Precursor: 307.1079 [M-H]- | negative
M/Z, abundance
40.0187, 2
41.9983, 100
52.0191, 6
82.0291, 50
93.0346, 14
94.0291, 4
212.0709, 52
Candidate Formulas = C11H13FN8O2 (+2.0 ppm), C18H16N2O3 (-3.0 ppm), C11H21FN4OS2 (+3.6 ppm); 23 CHNOPSFCl formulas within 5 ppm
Formula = C18H16N2O3
Smiles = Cc1oncc1CNC(=O)c1ccc(Oc2ccccc2)cc1
Instrument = Orbitrap ID-X, MSn scans merged into one pseudo-MS2
Collision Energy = stepped or merged NCE 15/20/40/60
